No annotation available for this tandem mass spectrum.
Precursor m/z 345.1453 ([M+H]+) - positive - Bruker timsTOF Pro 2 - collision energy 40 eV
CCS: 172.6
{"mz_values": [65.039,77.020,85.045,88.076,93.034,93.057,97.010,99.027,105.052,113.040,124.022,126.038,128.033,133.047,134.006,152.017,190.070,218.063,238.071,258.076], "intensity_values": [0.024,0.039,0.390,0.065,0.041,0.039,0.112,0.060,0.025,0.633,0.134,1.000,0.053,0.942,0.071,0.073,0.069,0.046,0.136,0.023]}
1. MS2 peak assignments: 133.047 C6H7F2O+, 126.038 C6H8NS+, 124.022 C6H6NS+, 97.010 C5H5S+, 85.045 C5H6F+
2. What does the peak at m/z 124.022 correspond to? C6H6NS+
3. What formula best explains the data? C16H22F2N2O2S
4. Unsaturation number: 6
5. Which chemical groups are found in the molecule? amide; tertiary amine; morpholine; thiophene
6. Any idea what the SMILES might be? CC1(C(F)F)CC1C(=O)NCC(c1cccs1)N1CCOCC1
